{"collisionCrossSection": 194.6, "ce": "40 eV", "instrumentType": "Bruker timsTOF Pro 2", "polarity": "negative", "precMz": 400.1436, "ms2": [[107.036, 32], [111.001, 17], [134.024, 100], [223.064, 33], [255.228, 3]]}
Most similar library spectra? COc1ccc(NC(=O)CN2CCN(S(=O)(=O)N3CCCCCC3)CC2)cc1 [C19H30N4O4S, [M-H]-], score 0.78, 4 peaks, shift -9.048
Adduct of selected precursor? [M-H]-
Candidate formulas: C21H24ClN3O3 (+0.6 ppm), C15H27F3N3O2PS (-1.2 ppm), C17H25FN3O5P (-1.8 ppm), C18H31Cl2F2NS (-3.4 ppm), C15H22F2N7O2P (-8.0 ppm); 120 CHNOPSFCl formulas within 10 ppm
Suggest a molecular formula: C21H24ClN3O3
2D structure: COc1ccccc1NC(=O)CCN1CCN(C(=O)c2ccc(Cl)cc2)CC1
